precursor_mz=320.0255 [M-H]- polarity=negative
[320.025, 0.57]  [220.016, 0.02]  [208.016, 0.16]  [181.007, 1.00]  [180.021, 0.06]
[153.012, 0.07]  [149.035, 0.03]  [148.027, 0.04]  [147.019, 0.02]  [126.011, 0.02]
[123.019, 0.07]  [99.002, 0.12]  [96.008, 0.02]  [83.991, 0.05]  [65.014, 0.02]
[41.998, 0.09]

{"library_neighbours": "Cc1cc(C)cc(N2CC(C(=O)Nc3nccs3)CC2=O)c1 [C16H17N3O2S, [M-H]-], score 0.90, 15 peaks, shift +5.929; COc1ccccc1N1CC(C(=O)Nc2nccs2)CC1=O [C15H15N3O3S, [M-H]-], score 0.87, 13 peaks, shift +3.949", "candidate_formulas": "C16H13Cl2NO2 (+1.4 ppm), C13H12N3O3PS (-2.9 ppm), C14H12ClN3O2S (-3.4 ppm), C8H11ClF3N3O5 (-3.6 ppm), C14H9ClF5N (-5.0 ppm); 40 CHNOPSFCl formulas within 5 ppm", "formula": "C14H12ClN3O2S", "precursor_ion": "C14H11ClN3O2S-", "groups": "amide; lactam; benzene ring; thiazole; aryl chloride", "name": "1-(3-chlorophenyl)-5-oxo-N-(1,3-thiazol-2-yl)-3-pyrrolidinecarboxamide", "smiles": "C(=O)(Nc1nccs1)C1CC(=O)N(c2cccc(Cl)c2)C1", "instrument": "Orbitrap ID-X", "collision_energy": "NCE 20/30/60 merged"}
